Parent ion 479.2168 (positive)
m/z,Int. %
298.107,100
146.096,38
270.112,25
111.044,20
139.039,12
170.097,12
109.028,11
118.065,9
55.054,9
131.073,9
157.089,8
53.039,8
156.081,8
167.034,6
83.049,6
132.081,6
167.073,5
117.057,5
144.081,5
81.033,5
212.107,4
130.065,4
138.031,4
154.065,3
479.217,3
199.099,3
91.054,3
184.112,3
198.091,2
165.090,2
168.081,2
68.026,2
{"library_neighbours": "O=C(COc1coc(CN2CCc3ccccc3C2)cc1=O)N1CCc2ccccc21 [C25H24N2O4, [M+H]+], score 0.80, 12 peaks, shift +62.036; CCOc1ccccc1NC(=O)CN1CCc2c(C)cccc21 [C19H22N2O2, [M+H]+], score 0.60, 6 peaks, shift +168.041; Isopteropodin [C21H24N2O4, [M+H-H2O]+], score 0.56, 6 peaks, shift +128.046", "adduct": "[M+H]+", "candidate_formulas": "C21H31FN8S2 (-0.4 ppm), C14H33Cl2FN10O3 (-0.6 ppm), C27H30N2O6 (-1.8 ppm), C16H35FN4O9S (-2.8 ppm), C19H31FN4O9 (+4.2 ppm); 124 CHNOPSFCl formulas within 5 ppm", "formula": "C27H30N2O6", "fragments": "298.107 C17H16NO4+, 270.112 C16H16NO3+, 170.097 C12H12N+, 146.096 C10H12N+, 139.039 C7H7O3+, 118.065 C8H8N+, 111.044 C6H7O2+, 109.028 C6H5O2+", "smiles": "COc1ccc(CCNC(=O)COc2coc(CN3c4ccccc4CC3C)cc2=O)cc1OC", "instrument": "Orbitrap ID-X, MSn scans merged into one pseudo-MS2", "collision_energy": "merged NCE 20/30/40/60"}
